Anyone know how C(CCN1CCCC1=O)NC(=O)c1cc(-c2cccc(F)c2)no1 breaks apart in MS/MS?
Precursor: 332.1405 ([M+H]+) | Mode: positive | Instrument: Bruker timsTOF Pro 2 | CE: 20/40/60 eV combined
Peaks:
msms <- data.frame(productMz = c(69.0337, 70.0654, 95.0294, 98.0604, 125.1079, 126.0920, 134.0405, 162.0357, 190.0306, 247.0884, 314.1303, 332.1413),
  I = c(0.043, 0.145, 0.072, 0.798, 0.103, 1.000, 0.094, 0.293, 0.023, 0.102, 0.024, 0.737),
  assignment = c("C4H5O+", "C4H8N+", "C6H4F+", "C5H8NO+", "C7H13N2+", "C7H12NO+", "C8H5FN+", "C9H5FNO+", "C10H5FNO2+", "C13H12FN2O2+", "C17H17FN3O2+", "C17H19FN3O3+"))
